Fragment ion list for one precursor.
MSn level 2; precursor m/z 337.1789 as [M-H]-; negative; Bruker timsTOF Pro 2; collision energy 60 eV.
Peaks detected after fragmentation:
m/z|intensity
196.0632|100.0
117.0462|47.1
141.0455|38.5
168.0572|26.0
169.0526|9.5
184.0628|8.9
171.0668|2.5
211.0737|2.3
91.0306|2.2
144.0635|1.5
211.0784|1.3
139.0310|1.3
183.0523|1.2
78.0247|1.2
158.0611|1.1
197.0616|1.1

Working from [M-H]-: M = 337.1789 + 1.0073 = 338.1862 Da.
Accurate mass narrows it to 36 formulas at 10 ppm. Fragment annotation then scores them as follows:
C18H22N6O +2.0 ppm, 98%
C16H27N4O2P -2.9 ppm, 84%
C17H27ClN4O -3.4 ppm, 67%
C14H30N2O5S -4.0 ppm, 57%
C17H26N2O5 +5.9 ppm, 67%
Fragment-based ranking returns C18H22N6O; error = +2.0 ppm, RDBE = 11.
Fragments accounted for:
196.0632 C10H6N5-, loss of C8H15NO
184.0628 C9H6N5-, loss of C9H15NO
169.0526 C9H5N4-, loss of C9H16N2O
Substructures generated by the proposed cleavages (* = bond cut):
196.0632 *c1ccc2nnc(-c3ccncc3)n2n1
Pretty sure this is CC1(C)CCCC(CNc2ccc3nnc(-c4ccncc4)n3n2)O1 - formula checks out as C18H22N6O.
